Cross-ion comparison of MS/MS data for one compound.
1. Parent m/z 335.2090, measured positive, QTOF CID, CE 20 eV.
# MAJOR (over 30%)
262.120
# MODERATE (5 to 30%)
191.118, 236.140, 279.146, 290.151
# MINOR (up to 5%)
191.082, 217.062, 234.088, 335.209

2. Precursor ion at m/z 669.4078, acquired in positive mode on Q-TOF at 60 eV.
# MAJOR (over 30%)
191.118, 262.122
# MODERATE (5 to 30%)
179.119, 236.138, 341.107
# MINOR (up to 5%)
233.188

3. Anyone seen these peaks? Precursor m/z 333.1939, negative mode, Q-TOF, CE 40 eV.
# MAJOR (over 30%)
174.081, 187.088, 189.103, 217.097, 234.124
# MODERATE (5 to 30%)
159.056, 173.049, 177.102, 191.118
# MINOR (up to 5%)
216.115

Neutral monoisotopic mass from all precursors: 334.2017 from 335.2090 as [M+H]+; 334.2003 from 669.4078 as [2M+H]+; 334.2012 from 333.1939 as [M-H]-.
1. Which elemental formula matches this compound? C17H26N4O3
2. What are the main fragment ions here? from the [M+H]+ precursor, 290.151 C15H20N3O3+, 279.146 C13H19N4O3+, 262.120 C13H16N3O3+, 236.140 C12H18N3O2+, 191.118 C11H15N2O+
3. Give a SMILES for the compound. C(C)(C)(C)NC(=O)NC(=O)CNc1cc(C(=O)N(C)C)ccc1C
